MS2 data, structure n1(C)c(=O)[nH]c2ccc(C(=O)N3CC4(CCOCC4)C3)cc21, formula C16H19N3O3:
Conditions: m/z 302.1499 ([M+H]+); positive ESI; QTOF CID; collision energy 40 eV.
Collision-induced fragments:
strong (>30%): 147.0560 [C8H7N2O+] 175.0509 [C9H7N2O2+]
medium (5-30%): 119.0612 [C7H7N2+]
weak (<5%): 79.0551 [C6H7+] 81.0704 [C6H9+] 161.0720 174.0676 [C9H8N3O+]
